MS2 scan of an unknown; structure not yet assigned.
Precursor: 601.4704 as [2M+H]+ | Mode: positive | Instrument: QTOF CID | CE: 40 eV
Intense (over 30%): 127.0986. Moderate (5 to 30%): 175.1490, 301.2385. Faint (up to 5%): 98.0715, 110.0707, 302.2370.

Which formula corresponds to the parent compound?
C18H28N4
functional_groups:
secondary amine, benzene ring
Canonical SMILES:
Cc1nnc(CNC(C)(C)c2ccc(C(C)(C)C)cc2)n1C
